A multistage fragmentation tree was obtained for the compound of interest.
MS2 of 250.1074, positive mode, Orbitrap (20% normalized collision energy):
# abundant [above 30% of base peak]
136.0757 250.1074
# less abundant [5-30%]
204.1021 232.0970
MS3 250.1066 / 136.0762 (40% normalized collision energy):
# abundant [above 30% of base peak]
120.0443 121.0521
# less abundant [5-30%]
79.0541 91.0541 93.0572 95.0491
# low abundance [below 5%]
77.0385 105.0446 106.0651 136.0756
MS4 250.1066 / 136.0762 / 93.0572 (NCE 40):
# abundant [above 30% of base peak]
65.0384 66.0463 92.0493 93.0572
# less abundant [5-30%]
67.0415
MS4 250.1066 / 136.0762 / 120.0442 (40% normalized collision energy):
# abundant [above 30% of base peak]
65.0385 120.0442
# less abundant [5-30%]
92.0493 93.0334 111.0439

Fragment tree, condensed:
C13H16NO4+, minus C5H6O3 gives C8H10NO+, minus C2H3O gives C6H7N+
C13H16NO4+, minus C5H6O3 gives C8H10NO+, minus CH4 gives C7H6NO+
Adduct: [M+H]+
Formula: C13H15NO4
Smiles: COc1ccccc1N1CC(C(=O)O)CCC1=O
